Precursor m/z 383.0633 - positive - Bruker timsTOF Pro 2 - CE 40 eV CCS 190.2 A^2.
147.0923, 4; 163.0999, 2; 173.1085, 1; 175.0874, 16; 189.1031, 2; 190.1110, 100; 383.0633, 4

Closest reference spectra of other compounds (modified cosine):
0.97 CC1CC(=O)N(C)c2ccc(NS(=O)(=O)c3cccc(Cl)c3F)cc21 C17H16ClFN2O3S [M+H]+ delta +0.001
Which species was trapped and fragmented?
[M+H]+
Formula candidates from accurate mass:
C10H7F5N8O3 (-0.3 ppm), C17H16ClFN2O3S (+1.6 ppm), C14H14N4O7S (-6.0 ppm), C13H22Cl2F2O4S (-6.2 ppm); 205 CHNOPSFCl formulas within 10 ppm
Composition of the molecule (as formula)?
C17H16ClFN2O3S
Any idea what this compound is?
4-chloro-N-(1,4-dimethyl-2-oxo-1,2,3,4-tetrahydroquinolin-6-yl)-3-fluorobenzene-1-sulfonamide
Predicted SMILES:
CC1CC(=O)N(C)c2ccc(NS(=O)(=O)c3ccc(Cl)c(F)c3)cc21
